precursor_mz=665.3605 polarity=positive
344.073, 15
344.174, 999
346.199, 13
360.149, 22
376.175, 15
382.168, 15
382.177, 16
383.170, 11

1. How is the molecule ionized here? [2M+Na]+
2. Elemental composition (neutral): C17H24FN3O2
3. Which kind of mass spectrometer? Bruker timsTOF Pro 2
4. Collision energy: 20 eV
5. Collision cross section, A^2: 246.4
